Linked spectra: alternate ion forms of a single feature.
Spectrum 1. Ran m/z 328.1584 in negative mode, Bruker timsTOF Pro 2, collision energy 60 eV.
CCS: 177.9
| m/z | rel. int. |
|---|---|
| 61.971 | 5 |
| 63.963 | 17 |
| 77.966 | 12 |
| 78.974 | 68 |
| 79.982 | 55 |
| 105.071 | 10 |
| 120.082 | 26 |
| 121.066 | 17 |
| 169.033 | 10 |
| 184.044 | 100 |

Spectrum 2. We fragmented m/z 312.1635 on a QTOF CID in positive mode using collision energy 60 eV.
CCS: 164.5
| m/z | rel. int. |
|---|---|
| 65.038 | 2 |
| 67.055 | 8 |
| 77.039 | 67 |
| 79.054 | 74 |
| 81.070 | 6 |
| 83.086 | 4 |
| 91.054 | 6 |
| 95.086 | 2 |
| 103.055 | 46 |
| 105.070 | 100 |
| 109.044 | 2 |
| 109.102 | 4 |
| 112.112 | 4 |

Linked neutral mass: 329.1657 from 328.1584 as [M-H]-, 329.1668 from 312.1635 as [M+H-H2O]+
- What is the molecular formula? C16H27NO4S
- Peak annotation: from the [M-H]- precursor, 184.044 C8H10NO2S-, 79.982 H2NO2S-, 78.974 HNO2S-, 77.966 NO2S-, 63.963 O2S-
- Translate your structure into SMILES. S(=O)(=O)(NC(CO)CC(O)C(C)(C)C)c1cc(C)ccc1C
